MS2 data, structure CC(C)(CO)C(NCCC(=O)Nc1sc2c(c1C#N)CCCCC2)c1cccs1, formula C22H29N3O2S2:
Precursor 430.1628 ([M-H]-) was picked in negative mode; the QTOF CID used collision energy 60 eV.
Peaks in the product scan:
[213.1031, 731];[212.0962, 97];[191.0649, 118] (C10H11N2S-);[190.0572, 123] (C10H10N2S-);[184.1004, 221];[183.0933, 143];[164.0541, 999] (C9H10NS-);[121.0402, 67]
Collision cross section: 208.5
